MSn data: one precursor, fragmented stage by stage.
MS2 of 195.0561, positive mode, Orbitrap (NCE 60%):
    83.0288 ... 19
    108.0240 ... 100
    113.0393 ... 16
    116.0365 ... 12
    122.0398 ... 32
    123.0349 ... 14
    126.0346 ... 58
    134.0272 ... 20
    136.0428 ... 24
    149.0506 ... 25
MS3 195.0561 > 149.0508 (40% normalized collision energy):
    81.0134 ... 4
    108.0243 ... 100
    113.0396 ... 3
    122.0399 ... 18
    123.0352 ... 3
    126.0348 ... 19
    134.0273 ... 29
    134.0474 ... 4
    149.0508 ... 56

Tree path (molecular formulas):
C9H8FN2O2+ -(CH2O2)-> C8H6FN2+
adduct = [M+H]+
formula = C9H7FN2O2
smiles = Cn1ncc2ccc(F)c(C(=O)O)c21
name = 6-fluoro-1-methyl-1H-indazole-7-carboxylic acid
